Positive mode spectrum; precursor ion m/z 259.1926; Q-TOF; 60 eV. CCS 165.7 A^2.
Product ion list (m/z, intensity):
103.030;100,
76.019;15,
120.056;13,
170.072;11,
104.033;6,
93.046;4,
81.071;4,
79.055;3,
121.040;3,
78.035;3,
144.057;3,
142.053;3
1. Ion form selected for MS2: [M+H]+
2. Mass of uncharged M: 258.1844
3. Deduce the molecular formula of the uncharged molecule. C15H22N4
4. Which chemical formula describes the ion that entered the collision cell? C15H23N4+
5. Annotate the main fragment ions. 120.056 C6H6N3+; 103.030 C6H3N2+; 76.019 C5H2N+
6. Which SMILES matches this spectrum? CC1(C)CC(Nc2ncccc2C#N)CC(C)(C)N1
